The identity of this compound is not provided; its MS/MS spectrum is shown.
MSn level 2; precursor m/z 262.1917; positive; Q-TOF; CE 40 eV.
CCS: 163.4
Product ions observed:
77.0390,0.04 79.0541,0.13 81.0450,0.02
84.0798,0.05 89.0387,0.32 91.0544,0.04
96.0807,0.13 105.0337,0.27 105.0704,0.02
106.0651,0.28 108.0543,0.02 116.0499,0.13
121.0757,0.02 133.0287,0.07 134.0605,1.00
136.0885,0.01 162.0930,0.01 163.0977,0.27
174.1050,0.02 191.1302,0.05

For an [M+H]+ ion, the uncharged species has mass 262.1917 - 1.0073 = 261.1844 Da.
5 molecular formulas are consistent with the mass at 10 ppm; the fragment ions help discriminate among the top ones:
C15H23N3O +1.2 ppm, 90%
C12H24FN3O2 -3.2 ppm, 8%
C13H28NO2P -5.1 ppm, 8%
C14H28ClNO -5.8 ppm, 5%
C8H20FN9 +7.1 ppm, 58%
Alternative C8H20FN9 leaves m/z 162.0930 unexplained; C15H23N3O annotates it as C10H12NO+.
C15H23N3O explains the most fragment signal, so it is taken as the formula (+1.2 ppm, 6 rings plus double bonds).
Given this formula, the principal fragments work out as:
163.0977 C10H13NO+, loss of C5H11N2
134.0605 C8H8NO+, loss of C7H16N2
116.0499 C8H6N+, loss of C7H18N2O
106.0651 C7H8N+, loss of C8H16N2O
105.0337 C7H5O+, loss of C8H19N3; benzoyl
96.0807 C6H10N+, loss of C9H14N2O
89.0387 C7H5+, loss of C8H19N3O
So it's CN1CCC(CN(C)C(=O)c2ccc(CN)cc2)C1, which fits C15H23N3O.
